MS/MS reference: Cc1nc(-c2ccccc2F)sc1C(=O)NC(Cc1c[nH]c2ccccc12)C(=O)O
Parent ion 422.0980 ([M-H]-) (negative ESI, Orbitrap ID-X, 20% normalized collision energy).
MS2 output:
#m/z RA
41.9980 52
70.9954 11
100.0031 5
116.0496 8
157.0759 8
185.0705 100
186.0545 3
192.0274 71
229.0601 17
236.0168 3
248.0406 6
249.0485 38
275.0277 3
293.0382 26
378.1057 12
422.0957 60
